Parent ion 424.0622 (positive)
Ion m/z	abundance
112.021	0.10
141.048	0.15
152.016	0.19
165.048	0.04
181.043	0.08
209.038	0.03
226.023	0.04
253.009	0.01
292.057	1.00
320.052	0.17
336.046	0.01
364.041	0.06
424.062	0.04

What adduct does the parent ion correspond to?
[M+H]+
Q: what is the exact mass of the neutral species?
423.0559
Candidate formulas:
C17H18Cl2F3N3S (-0.3 ppm), C13H17ClF3NO9 (+1.3 ppm), C17H17N3O6S2 (-2.3 ppm), C14H18FN3O7S2 (-5.0 ppm); 126 CHNOPSFCl formulas within 5 ppm
Suggest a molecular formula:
C17H17N3O6S2
Can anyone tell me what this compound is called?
cephapirin
Elucidated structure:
CC(=O)OCC1=C(C(=O)O)N2C(=O)C(NC(=O)CSc3ccncc3)C2SC1
Instrument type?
Orbitrap ID-X
CE:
15% (normalized)
